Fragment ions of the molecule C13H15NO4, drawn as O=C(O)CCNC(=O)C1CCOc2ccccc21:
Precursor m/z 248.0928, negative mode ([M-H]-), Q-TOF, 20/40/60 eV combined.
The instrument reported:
88.0394; 1.00 C3H6NO2- | 131.0496; 0.04 C9H7O- | 133.0680; 0.18 | 176.0713; 0.10 C10H10NO2- | 248.0921; 0.87 C13H14NO4-
Collision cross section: 167.9
